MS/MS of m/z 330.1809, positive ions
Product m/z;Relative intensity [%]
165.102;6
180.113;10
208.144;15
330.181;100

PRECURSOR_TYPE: [M+H]+. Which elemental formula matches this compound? C18H23N3O3. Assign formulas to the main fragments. 208.144 C11H18N3O+; 180.113 C9H14N3O+; 165.102 C9H13N2O+. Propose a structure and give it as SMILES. CCn1nc(C(C)C)cc1C(=O)N1CCOc2cc(O)ccc2C1. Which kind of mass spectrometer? Orbitrap ID-X. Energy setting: NCE 20.
